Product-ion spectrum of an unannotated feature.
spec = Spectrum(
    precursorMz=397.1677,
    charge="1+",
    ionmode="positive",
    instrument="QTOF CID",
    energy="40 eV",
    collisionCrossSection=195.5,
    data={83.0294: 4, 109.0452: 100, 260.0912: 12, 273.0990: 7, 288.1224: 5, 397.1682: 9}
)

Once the [M+H]+ adduct is accounted for, M = 397.1677 - 1.0073 = 396.1604 Da.
Elemental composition C21H21FN4O3 (+1.7 ppm, RDBE 13), picked from 122 formulas within 10 ppm.
Taking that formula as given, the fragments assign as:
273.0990 C13H13N4O3+, loss of C8H9F
260.0912 C12H12N4O3+, loss of C9H10F
109.0452 C7H6F+, loss of C14H16N4O3; fluorobenzyl
Which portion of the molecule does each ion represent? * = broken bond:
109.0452 *Cc1ccccc1F
The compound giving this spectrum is 6-[(2-fluorophenyl)methyl]-8,9-dimethoxy-2-propyl-5H,6H-[1,2,4]triazolo[1,5-c]quinazolin-5-one, C21H21FN4O3, SMILES CCCc1nc2c3cc(OC)c(OC)cc3n(Cc3ccccc3F)c(=O)n2n1.
